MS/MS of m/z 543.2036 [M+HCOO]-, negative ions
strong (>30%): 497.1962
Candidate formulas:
C32H26N4O2 (-0.4 ppm), C20H33ClF2N4O6 (-0.5 ppm), C18H32ClF5N4O4 (+4.4 ppm); 160 CHNOPSFCl formulas within 5 ppm
Formula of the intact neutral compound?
C32H26N4O2
Formula, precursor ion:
C33H27N4O4-
Neutral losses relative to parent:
CH2O2 (formic acid from the adduct) to 497.1962
Structural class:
Benzene and substituted derivatives / Anilides
Molecular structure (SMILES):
Cc1nc2c([nH]1)CCN(C(=O)c1ccc(NC(=O)c3ccccc3-c3ccccc3)cc1)c1ccccc1-2
What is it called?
Conivaptan
Instrument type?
Orbitrap ID-X
Collision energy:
NCE 20
